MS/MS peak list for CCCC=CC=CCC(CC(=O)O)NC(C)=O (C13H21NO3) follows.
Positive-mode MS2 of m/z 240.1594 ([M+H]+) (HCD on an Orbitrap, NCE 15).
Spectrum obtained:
> 30 % at m/z 163.1119 [C11H15O+], 222.1492 [C13H20NO2+], 240.1597 [C13H22NO3+].
5–30 % at m/z 121.1012 [C9H13+], 138.1279 [C9H16N+], 180.1386 [C11H18NO+], 198.1490 [C11H20NO2+].
≤ 5 % at m/z 60.0444 [C2H6NO+], 130.0499 [C5H8NO3+], 135.1169 [C10H15+], 145.1014 [C11H13+], 181.1226 [C11H17O2+].
